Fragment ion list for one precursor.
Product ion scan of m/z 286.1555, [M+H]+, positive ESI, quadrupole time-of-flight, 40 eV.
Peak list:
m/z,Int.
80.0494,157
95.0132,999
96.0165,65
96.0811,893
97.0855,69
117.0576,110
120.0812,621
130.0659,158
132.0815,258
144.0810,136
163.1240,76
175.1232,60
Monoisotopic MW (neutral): 285.1477
Q: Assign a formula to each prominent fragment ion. 132.0815 C9H10N+; 130.0659 C9H8N+; 120.0812 C8H10N+; 96.0811 C6H10N+; 95.0132 C5H3O2+
m/z 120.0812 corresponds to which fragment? C8H10N+
Seeing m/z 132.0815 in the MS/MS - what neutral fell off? C7H10N2O2
Neutral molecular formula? C16H19N3O2
Report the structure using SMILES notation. O=C(NCC1CCN(C)C1c1cccnc1)c1ccco1
Which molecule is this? N-{[(2R,3S)-1-methyl-2-(pyridin-3-yl)pyrrolidin-3-yl]methyl}furan-2-carboxamide
